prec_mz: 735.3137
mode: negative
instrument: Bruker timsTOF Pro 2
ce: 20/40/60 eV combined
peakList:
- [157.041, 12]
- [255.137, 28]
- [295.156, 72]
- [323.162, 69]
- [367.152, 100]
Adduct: [2M-H]-
Formula: C18H20N6O3
Smiles: Cn1nc(C(C)(C)C)cc1C(=O)Nc1cccc(-n2cc(C(=O)O)nn2)c1
